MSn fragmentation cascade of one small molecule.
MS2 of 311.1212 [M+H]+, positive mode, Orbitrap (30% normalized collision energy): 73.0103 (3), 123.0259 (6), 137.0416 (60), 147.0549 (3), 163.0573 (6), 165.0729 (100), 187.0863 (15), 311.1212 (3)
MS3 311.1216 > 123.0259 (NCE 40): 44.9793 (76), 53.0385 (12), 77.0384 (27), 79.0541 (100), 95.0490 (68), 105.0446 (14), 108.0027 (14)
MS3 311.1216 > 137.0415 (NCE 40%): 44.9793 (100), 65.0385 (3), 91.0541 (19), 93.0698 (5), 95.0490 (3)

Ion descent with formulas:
C18H19N2OS+ -(C11H12N2O)-> C7H7S+
C18H19N2OS+ -(C10H10N2O)-> C8H9S+
Formula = C18H18N2OS
Smiles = Cc1ccc(SCCCn2cnc3ccccc3c2=O)cc1
Name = 3-{3-[(4-methylphenyl)sulfanyl]propyl}-4(3H)-quinazolinone
